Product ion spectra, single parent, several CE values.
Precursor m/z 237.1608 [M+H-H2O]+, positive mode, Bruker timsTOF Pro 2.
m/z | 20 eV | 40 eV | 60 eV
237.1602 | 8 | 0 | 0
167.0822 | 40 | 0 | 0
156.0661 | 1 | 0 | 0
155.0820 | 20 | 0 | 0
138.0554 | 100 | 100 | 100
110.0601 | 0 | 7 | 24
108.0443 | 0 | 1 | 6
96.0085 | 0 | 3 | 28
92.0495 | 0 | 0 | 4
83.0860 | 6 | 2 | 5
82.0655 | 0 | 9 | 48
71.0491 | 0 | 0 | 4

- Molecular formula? C13H22N2O3
- Compound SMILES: CC(C)c1ocnc1C(=O)NCC(C)(O)C(C)C
- Identify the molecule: N-(2-hydroxy-2,3-dimethylbutyl)-5-(propan-2-yl)-1,3-oxazole-4-carboxamide
